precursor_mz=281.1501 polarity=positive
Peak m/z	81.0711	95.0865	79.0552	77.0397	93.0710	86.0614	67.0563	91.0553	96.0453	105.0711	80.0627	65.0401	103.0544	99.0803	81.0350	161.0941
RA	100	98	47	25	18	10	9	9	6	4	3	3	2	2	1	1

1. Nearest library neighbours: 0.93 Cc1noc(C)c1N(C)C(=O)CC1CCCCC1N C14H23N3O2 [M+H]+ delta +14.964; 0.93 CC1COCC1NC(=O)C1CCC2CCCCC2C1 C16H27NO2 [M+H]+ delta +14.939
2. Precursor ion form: [M+H]+
3. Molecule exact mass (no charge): 280.1423
4. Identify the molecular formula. C14H20N2O4
5. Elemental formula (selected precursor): C14H21N2O4+
6. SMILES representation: Cc1noc(C)c1NC(=O)CC1CCC(C(=O)O)CC1
7. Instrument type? Bruker timsTOF Pro 2
8. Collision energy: 60 eV
9. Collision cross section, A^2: 167.1
